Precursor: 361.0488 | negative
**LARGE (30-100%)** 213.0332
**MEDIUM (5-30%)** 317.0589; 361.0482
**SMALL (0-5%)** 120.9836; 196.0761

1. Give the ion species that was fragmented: [M-H]-
2. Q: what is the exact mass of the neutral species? 362.0573
3. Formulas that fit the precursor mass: C22H9F3O2 (+1.7 ppm), C16H11FN2O7 (+2.9 ppm), C16H14N2O6S (-3.3 ppm), C15H20FO3PS2 (-4.1 ppm); 79 CHNOPSFCl formulas within 5 ppm
4. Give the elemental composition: C16H14N2O6S
5. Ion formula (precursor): C16H13N2O6S-
6. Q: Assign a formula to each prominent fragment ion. 317.0589 C15H13N2O4S-; 213.0332 C8H9N2O3S-
7. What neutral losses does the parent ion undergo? CO2 (carbon dioxide) to 317.0589
8. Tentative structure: c1(C(=O)O)ccccc1C(=O)Nc1ccc(S(=O)(=O)NC(C)=O)cc1
9. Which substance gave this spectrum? Phthalylsulfacetamide
10. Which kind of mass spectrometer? Orbitrap ID-X
11. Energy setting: 15% (normalized)
